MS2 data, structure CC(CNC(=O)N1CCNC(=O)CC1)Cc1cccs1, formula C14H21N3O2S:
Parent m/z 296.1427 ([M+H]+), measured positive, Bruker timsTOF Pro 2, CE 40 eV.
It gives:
73.077, 8.5
86.061, 100.0
97.011, 17.0
98.061, 14.8
99.056, 20.5
115.087, 15.9
137.042, 2.4
139.057, 4.6
CCS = 162.1
